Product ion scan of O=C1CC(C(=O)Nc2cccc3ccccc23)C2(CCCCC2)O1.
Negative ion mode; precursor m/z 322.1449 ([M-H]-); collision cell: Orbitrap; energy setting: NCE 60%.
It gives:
Ion m/z = 41.9982; 53.0029; 108.0451; 142.0656; 153.0705; 178.0656; 179.0733; 180.0812; 181.0526; 194.0605; 196.0760; 224.0708
Intensity = 97; 50; 35; 999; 23; 62; 49; 63; 61; 28; 179; 23
ion = CNO-; C3HO-; C6H6NO-; C10H8N-; -; C13H8N-; C13H9N-; C13H10N-; C12H7NO-; C13H8NO-; C13H10NO-; C14H10NO2-
